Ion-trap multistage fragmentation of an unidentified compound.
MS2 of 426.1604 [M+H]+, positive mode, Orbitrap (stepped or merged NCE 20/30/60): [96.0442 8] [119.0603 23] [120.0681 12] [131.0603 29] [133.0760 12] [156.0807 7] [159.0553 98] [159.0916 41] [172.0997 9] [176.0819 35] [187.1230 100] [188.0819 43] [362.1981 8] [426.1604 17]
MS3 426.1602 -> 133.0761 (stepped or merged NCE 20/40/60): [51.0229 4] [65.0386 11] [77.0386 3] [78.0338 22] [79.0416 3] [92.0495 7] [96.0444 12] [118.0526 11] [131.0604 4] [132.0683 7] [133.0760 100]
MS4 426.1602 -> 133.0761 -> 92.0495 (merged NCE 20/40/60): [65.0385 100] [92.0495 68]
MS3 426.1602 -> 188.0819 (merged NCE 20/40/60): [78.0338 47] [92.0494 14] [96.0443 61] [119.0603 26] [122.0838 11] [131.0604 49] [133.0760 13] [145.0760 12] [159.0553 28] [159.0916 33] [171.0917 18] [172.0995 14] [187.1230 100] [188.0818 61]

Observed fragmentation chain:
C21H24N5O3S+ -(C13H15N3O3S)-> C8H9N2+ -(C2H3N)-> C6H6N+
C21H24N5O3S+ -(C11H14N2O2S)-> C10H10N3O+
1. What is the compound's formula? C21H23N5O3S
2. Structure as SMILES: Cc1nc2ccccn2c1C(=O)N1CCC(N2c3ccccc3N(C)S2(=O)=O)CC1
